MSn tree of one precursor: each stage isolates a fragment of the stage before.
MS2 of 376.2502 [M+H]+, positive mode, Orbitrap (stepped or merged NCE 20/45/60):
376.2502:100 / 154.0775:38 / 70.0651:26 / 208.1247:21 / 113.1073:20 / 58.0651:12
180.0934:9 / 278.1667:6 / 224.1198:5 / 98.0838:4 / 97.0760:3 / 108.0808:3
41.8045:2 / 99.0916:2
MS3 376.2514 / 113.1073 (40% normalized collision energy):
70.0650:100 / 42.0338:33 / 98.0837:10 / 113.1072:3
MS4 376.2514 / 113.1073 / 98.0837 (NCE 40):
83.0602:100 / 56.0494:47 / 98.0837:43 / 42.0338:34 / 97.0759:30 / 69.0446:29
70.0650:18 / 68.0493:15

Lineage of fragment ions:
C20H31FN5O+, minus C14H18FN3O gives C6H13N2+, minus CH3 gives C5H10N2+
{"formula": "C20H30FN5O", "smiles": "CCc1ncnc(N2CCC(OCC#CCN3CCN(C)CC3)CC2)c1F"}
